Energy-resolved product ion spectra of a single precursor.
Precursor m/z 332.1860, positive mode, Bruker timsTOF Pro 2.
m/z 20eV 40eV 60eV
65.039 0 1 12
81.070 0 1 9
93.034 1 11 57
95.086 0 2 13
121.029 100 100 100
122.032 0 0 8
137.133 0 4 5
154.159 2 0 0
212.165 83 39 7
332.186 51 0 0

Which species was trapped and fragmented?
[M+H]+
Assigned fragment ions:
212.165 C12H22NO2+; 121.029 C7H5O2+; 95.086 C7H11+; 93.034 C6H5O+; 65.039 C5H5+
Write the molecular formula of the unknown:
C19H25NO4
Structure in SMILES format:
CC1(C)CC2CC(C)(CN2C(=O)COC(=O)c2ccc(O)cc2)C1
Give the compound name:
2-oxo-2-{1,3,3-trimethyl-6-azabicyclo[3.2.1]octan-6-yl}ethyl 4-hydroxybenzoate
